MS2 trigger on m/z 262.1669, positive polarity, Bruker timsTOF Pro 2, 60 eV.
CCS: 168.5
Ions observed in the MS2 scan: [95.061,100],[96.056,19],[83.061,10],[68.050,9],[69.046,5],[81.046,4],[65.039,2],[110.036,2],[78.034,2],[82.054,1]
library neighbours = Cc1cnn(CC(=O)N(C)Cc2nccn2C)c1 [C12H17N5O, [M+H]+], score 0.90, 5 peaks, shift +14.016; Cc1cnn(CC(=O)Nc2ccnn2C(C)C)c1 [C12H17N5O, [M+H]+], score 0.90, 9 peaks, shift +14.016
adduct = [M+H]+
neutral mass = 261.1590
formula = C13H19N5O
precursor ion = C13H20N5O+
smiles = Cc1cnn(CC(=O)Nc2cnn(C(C)(C)C)c2)c1
